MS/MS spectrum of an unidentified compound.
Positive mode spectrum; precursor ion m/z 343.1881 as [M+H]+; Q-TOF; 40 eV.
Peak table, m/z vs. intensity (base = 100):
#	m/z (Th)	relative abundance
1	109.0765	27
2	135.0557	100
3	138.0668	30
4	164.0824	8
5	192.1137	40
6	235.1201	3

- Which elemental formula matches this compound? C17H22N6O2
- Groups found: aniline nitrogen; urea; pyridine; piperidine
- Predicted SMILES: Cc1cc(NC(=O)NC2CCN(c3nccn(C)c3=O)CC2)ccn1
